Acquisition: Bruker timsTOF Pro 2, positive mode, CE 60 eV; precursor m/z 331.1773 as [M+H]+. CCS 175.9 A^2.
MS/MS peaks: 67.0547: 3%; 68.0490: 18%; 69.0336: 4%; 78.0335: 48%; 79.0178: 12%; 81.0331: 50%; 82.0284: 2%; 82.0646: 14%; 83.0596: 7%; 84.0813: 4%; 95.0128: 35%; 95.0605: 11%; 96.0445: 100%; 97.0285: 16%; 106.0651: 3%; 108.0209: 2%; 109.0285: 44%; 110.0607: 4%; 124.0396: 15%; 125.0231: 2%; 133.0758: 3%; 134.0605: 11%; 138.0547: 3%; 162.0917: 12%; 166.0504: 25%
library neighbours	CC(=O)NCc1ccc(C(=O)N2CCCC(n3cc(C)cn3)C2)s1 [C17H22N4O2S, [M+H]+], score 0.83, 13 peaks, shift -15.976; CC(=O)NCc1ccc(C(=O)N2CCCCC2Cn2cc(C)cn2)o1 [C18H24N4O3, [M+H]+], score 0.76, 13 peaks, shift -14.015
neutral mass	330.1692
candidate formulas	C10H28ClN6O2P (+0.1 ppm), C14H29ClF2N2S (-2.4 ppm), C17H22N4O3 (+2.5 ppm), C12H28F2N4S2 (-7.0 ppm); 39 CHNOPSFCl formulas within 10 ppm
formula	C17H22N4O3
fragments	96.0445 C5H6NO+; 81.0331 C5H5O+; 78.0335 C5H4N+
groups	amide, piperidine, furan, pyrazole
smiles	CC(=O)NCc1ccc(C(=O)N2CCCC(n3cc(C)cn3)C2)o1
name	N-({5-[3-(4-methyl-1H-pyrazol-1-yl)piperidine-1-carbonyl]furan-2-yl}methyl)acetamide
